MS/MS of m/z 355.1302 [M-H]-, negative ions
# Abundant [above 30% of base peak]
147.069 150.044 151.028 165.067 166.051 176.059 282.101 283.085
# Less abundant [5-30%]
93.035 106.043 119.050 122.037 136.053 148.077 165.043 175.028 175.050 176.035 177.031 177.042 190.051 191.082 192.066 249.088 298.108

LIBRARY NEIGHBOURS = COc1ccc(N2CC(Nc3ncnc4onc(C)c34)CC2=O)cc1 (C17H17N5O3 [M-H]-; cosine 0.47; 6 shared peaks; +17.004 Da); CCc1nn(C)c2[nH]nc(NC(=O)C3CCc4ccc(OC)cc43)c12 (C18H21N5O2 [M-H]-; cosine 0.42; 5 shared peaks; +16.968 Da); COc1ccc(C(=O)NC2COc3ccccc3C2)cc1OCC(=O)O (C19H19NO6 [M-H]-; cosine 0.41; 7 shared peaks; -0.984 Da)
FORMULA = C19H20N2O5
PRECURSOR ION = C19H19N2O5-
NAME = 4-(carbamoylmethoxy)-N-(3,4-dihydro-2H-1-benzopyran-3-yl)-3-methoxybenzamide
SMILES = COc1cc(C(=O)NC2COc3ccccc3C2)ccc1OCC(N)=O
INSTRUMENT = Bruker timsTOF Pro 2
COLLISION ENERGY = 40 eV
CCS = 194.1
